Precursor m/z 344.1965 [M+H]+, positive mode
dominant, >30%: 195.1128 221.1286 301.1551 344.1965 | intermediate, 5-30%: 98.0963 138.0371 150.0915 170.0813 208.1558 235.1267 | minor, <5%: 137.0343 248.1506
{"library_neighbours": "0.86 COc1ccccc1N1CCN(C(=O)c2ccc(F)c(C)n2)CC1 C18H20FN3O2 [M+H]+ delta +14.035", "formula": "C19H25N3O3", "name": "1-(2-METHOXYPHENYL)-4-[5-METHYL-2-(PROPAN-2-YL)-1,3-OXAZOLE-4-CARBONYL]PIPERAZINE", "smiles": "c1(C(C)C)nc(C(=O)N2CCN(c3ccccc3OC)CC2)c(C)o1", "instrument": "Orbitrap ID-X", "collision_energy": "NCE 30"}
